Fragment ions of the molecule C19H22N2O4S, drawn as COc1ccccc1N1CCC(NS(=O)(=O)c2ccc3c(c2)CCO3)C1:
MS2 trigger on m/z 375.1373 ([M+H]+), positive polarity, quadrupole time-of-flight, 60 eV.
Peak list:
91.0550	371	C7H7+
120.0456	492	C7H6NO+
133.0535	942	C8H7NO+
134.0608	999	C8H8NO+
136.0767	601	C8H10NO+
148.0765	807	C9H10NO+
149.0841	625	C9H11NO+
160.0767	549	C10H10NO+
CCS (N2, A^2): 187.1
